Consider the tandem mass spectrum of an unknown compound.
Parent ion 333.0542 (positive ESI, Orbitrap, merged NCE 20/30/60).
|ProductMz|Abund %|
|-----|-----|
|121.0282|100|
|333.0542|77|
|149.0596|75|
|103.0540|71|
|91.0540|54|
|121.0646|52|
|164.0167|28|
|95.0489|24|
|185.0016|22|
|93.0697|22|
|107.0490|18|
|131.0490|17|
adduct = [M+H]+
formula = C15H12N2O5S
smiles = c1ccc2c(c1)OC(Cn1c(=O)n(O)c(=O)c3sccc31)CO2
